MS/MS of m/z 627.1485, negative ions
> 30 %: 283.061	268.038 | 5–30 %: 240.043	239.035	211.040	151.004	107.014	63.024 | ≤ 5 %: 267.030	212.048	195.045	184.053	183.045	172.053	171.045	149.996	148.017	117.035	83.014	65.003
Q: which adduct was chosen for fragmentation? [M+Cl]-
Formulas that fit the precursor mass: C28H32O14 (-0.2 ppm), C24H34ClF5N2O5S (-1.0 ppm), C38H31ClF2S (-2.0 ppm), C21H37O17P (+3.8 ppm), C35H29ClN2O5 (+4.4 ppm); 415 CHNOPSFCl formulas within 5 ppm
Formula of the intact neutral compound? C28H32O14
Which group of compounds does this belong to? Flavonoids
Translate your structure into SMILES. COc1ccc(-c2cc(=O)c3c(O)cc(OC4OC(COC5OC(C)C(O)C(O)C5O)C(O)C(O)C4O)cc3o2)cc1
Record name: Linarin
Which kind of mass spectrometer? Orbitrap ID-X, MSn scans merged into one pseudo-MS2
Energy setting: stepped or merged NCE 20/30/40/60
